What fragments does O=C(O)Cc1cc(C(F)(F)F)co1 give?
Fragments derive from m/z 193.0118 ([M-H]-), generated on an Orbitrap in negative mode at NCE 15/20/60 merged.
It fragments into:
(149.021 100) (129.015 35)
(81.014 35) (101.020 23)
(61.008 7) (89.003 6)
(109.009 4)
